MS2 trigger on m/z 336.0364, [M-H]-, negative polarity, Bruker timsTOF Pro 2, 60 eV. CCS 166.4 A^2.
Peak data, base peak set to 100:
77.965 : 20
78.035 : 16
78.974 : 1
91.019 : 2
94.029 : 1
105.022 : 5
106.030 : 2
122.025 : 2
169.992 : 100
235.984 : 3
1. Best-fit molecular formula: C12H13F2NO6S
2. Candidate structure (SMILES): CC(C)(CC(=O)O)NS(=O)(=O)c1ccc2c(c1)OC(F)(F)O2
